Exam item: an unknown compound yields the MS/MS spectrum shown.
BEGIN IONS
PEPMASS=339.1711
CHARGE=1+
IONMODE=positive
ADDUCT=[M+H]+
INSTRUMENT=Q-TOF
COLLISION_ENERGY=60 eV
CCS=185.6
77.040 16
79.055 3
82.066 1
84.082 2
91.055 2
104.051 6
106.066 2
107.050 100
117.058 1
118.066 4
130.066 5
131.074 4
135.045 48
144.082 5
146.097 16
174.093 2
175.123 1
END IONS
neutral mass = 338.1630
precursor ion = C20H23N2O3+
fragments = 146.097 C10H12N+; 144.082 C10H10N+; 135.045 C8H7O2+; 131.074 C9H9N+; 130.066 C9H8N+; 107.050 C7H7O+; 104.051 C7H6N+; 77.040 C6H5+
diagnostic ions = 84.082 = tetrahydropyridinium (piperidine type), 77.040 = phenyl
formula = C20H22N2O3
rdbe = 11
smiles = CN(Cc1ccc(C(=O)O)cc1)C1CCCN(c2ccccc2)C1=O
